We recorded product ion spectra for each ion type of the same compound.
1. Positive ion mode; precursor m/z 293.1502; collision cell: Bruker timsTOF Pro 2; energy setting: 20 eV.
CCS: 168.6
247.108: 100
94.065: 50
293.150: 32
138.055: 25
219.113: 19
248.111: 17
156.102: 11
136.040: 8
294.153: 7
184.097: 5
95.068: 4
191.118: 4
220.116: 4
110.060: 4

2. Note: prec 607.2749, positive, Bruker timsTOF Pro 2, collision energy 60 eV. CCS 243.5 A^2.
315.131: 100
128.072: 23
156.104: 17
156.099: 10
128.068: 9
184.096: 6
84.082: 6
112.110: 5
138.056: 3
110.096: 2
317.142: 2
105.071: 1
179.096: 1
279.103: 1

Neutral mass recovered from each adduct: 292.1429 from 293.1502 as [M+H]+, 292.1428 from 607.2749 as [2M+Na]+.
formula: C15H20N2O4
fragments: from the [M+H]+ precursor, 247.108 C13H15N2O3+, 219.113 C12H15N2O2+, 156.102 C8H14NO2+, 138.055 C7H8NO2+, 94.065 C6H8N+
smiles: C1CC(C(=O)OCC)CN(C(=O)c2cc(C3CC3)on2)C1
